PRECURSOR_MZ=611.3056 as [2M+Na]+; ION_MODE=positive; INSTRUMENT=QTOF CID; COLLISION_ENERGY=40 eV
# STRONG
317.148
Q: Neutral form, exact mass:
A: 294.1580
Q: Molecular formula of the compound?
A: C15H22N2O4
